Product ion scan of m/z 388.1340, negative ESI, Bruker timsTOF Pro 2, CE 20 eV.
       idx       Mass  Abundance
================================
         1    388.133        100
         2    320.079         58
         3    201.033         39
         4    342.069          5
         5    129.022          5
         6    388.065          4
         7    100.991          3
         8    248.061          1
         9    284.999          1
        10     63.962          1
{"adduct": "[M-H]-", "neutral_mass": "389.1409", "formula": "C19H23N3O4S", "groups": "amide, methoxy, sulfonamide, benzene ring, pyridine, piperidine", "smiles": "C1CC(S(=O)(=O)NCc2ccnc(OC)c2)CN(C(=O)c2ccccc2)C1"}
